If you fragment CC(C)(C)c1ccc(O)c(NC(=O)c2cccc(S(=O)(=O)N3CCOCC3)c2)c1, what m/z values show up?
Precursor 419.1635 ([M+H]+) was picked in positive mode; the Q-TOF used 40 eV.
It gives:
m/z|intensité|attribution
86.060|4|C4H8NO+
105.034|20|C7H5O+
120.021|2|C7H4O2+
121.028|9|C7H5O2+
168.996|51|C7H5O3S+
170.992|3|
186.055|11|
206.082|8|
212.071|4|C13H10NO2+
254.049|100|C11H12NO4S+
256.047|8|
363.101|2|C17H19N2O5S+
